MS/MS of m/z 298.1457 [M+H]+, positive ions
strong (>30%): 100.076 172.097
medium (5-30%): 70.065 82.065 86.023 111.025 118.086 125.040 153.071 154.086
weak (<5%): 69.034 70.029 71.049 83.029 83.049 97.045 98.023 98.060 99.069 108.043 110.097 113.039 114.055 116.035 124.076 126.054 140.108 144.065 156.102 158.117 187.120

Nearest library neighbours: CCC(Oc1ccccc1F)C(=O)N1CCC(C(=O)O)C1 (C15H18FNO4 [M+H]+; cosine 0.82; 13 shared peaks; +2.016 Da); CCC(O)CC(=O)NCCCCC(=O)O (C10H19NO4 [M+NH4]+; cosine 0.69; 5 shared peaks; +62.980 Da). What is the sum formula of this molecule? C15H20FNO4. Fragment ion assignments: 172.097 C8H14NO3+, 154.086 C8H12NO2+, 153.071 C9H10FO+, 125.040 C7H6FO+, 118.086 C5H12NO2+, 100.076 C5H10NO+, 86.023 C3H4NO2+, 82.065 C5H8N+. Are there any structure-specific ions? 70.065 = pyrrolinium (proline/pyrrolidine immonium). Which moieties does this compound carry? amide; alcohol; benzene ring; pyrrolidine; aryl fluoride. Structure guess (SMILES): CCC(Oc1ccccc1F)C(=O)N1CCC(O)(CO)C1. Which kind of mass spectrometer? Bruker timsTOF Pro 2. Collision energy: 40 eV. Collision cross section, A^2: 165.7.
